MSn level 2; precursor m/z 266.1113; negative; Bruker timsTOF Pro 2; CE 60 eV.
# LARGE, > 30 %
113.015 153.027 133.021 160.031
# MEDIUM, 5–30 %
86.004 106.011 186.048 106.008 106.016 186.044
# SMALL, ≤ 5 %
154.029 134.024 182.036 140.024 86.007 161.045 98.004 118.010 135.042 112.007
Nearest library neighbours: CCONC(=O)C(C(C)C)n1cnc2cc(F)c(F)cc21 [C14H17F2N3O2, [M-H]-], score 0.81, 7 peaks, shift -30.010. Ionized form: [M-H]-. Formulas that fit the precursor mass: C8H21N5OS2 (-0.7 ppm), C13H15F2N3O (+1.0 ppm), C10H16F3N3O2 (-3.3 ppm); 14 CHNOPSFCl formulas within 10 ppm. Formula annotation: C13H15F2N3O. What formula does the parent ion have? C13H14F2N3O-. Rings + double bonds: 7. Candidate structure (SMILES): CCCNC(=O)CCNc1c(F)cc(C#N)cc1F.
